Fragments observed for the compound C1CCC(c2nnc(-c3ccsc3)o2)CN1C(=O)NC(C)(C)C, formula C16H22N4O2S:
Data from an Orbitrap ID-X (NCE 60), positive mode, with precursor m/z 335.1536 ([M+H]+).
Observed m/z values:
  57.0698=3
  67.0541=11
  94.0649=14
  110.0057=3
  110.9897=59
  123.0010=7
  137.0166=5
  150.9959=46
  153.0657=7
  169.0065=4
  207.0588=100
  219.0589=5
  220.0541=6
  234.0697=3
  236.0854=5
  262.0646=28
